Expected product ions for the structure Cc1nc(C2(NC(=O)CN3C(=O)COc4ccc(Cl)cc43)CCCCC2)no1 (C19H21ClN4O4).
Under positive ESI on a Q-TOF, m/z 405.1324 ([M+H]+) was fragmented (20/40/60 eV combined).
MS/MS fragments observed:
77.039 7
79.055 12
81.071 25
98.097 28
106.066 6
111.000 5
113.016 7
123.092 83
141.011 32
165.103 75
168.022 100
182.130 31
196.017 81
224.012 60
363.123 4
405.133 14
